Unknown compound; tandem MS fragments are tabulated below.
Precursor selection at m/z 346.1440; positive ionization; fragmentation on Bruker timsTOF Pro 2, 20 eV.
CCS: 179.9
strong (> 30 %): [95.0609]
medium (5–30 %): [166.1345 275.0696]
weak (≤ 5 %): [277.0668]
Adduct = [M+H]+
Formula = C17H20ClN5O
Smiles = CCCN(Cc1nnc(-c2ccccc2Cl)o1)Cc1ccnn1C
Name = {[5-(2-chlorophenyl)-1,3,4-oxadiazol-2-yl]methyl}[(1-methyl-1H-pyrazol-5-yl)methyl]propylamine
